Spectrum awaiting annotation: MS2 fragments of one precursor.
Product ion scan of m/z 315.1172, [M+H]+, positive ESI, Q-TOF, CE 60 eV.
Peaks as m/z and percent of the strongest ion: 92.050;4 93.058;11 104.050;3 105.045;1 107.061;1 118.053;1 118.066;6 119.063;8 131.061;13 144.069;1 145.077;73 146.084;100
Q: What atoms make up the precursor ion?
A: C17H19N2O2S+
Q: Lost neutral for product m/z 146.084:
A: C8H9O2S
Q: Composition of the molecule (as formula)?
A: C17H18N2O2S
Q: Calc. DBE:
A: 10
Q: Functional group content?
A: methoxy; benzene ring; pyridine; imidazole
Q: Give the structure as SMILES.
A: COCc1ccc(S(=O)Cc2cn3cccc(C)c3n2)cc1
